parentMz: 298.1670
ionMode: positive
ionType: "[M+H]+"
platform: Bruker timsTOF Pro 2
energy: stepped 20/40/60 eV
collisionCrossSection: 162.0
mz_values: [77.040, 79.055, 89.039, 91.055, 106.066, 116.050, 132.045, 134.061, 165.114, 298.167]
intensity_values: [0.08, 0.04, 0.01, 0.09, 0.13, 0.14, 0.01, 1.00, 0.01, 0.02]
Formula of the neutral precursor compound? C16H19N5O. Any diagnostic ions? 77.040 = phenyl. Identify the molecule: N-methyl-2-[4-(pyrazin-2-yl)piperazine-1-carbonyl]aniline. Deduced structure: CNc1ccccc1C(=O)N1CCN(c2cnccn2)CC1.
